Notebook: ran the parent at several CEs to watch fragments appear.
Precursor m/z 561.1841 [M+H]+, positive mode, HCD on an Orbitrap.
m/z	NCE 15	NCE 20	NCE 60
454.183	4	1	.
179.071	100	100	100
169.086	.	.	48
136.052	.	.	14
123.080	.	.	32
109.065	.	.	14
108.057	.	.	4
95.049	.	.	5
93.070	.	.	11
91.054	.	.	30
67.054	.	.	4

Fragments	179.071 C10H11O3+; 136.052 C8H8O2+; 123.080 C8H11O+; 109.065 C7H9O+; 93.070 C7H9+; 91.054 C7H7+
Formula	C26H32N4O6S2
Smiles	CCNS(=O)(=O)NC(=O)c1csc(CN(CCCc2ccccc2)C(=O)c2cc(OC)c(C)c(OC)c2)n1
